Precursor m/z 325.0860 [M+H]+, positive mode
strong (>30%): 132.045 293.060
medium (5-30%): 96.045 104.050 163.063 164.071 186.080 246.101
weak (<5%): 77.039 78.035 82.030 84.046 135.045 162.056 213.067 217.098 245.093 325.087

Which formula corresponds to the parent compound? C14H16N2O5S
What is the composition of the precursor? C14H17N2O5S+
Exercise: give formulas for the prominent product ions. 293.060 C13H13N2O4S+; 246.101 C13H14N2O3+; 164.071 C9H10NO2+; 163.063 C9H9NO2+; 132.045 C8H6NO+; 104.050 C7H6N+; 96.045 C5H6NO+; 84.046 C4H6NO+
What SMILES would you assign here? O=C(OC)c1ccc(N(Cc2cc(C)no2)S(C)(=O)=O)cc1
Instrument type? Bruker timsTOF Pro 2
Collision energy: stepped 20/40/60 eV
Collision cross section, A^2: 179.9
